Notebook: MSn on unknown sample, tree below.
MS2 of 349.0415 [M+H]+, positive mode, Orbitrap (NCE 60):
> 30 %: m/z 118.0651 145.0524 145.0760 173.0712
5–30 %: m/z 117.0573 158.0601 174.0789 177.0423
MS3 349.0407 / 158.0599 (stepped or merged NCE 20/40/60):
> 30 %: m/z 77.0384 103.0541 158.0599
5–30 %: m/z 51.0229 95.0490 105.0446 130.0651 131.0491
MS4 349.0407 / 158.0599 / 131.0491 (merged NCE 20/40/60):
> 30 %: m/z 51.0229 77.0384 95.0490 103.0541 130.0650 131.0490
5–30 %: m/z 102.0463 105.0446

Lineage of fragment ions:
C16H14ClN2O3S+, minus C6H6ClNO2S gives C10H8NO+, minus CHN gives C9H7O+
Q: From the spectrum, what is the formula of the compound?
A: C16H13ClN2O3S
Q: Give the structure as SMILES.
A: O=S(=O)(NCc1ccc(-c2ccoc2)nc1)c1ccccc1Cl
